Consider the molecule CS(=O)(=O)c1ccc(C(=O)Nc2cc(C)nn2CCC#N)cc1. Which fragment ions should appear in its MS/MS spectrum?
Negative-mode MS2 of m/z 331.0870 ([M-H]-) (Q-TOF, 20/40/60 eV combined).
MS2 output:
30-100%	122.036 / 278.061
5-30%	155.018 / 199.075
0-5%	78.986 / 139.994 / 331.087
